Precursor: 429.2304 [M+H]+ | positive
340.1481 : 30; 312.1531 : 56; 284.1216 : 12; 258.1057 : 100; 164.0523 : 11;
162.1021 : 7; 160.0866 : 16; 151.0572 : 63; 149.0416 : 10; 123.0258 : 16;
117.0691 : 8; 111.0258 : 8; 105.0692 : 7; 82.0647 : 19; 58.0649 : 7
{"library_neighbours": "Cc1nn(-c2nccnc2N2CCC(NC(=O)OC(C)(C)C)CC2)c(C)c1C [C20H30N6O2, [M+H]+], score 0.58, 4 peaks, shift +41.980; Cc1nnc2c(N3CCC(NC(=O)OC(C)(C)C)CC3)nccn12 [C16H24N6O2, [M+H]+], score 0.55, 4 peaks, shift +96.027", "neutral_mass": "428.2246", "formula": "C23H32N4O2S", "precursor_ion": "C23H33N4O2S+", "name": "N-(3-METHOXYPROPYL)-1-(6-{[4-(PROPAN-2-YL)PHENYL]SULFANYL}PYRIDAZIN-3-YL)PIPERIDINE-4-CARBOXAMIDE", "smiles": "COCCCNC(=O)C1CCN(c2ccc(Sc3ccc(C(C)C)cc3)nn2)CC1", "instrument": "Orbitrap ID-X", "collision_energy": "NCE 60"}
